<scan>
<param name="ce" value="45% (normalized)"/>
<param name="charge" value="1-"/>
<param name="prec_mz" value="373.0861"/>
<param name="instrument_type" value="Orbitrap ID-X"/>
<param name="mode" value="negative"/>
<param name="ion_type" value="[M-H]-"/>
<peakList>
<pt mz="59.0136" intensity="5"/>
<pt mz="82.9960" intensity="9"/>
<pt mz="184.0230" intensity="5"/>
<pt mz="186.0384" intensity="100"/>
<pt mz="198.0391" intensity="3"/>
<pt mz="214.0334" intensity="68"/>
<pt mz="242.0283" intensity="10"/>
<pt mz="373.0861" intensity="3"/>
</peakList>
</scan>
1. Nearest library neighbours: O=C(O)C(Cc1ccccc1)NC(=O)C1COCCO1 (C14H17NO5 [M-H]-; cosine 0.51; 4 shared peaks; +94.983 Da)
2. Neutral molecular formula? C18H18N2O5S
3. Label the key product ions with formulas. 242.0283 C13H8NO2S-, 214.0334 C12H8NOS-, 82.9960 C4H3S-, 59.0136 C2H3O2-
4. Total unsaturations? 11
5. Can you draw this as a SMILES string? O=C(C1=C(O)C(=O)N(CCOCCO)C1c1ccccn1)c1cccs1
